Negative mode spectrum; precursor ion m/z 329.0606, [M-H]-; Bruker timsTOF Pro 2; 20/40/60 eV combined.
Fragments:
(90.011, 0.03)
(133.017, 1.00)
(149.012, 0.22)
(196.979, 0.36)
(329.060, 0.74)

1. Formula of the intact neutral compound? C16H14N2O4S
2. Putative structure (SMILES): CC1CN(S(=O)(=O)c2ccc3[nH]c(=O)oc3c2)c2ccccc21
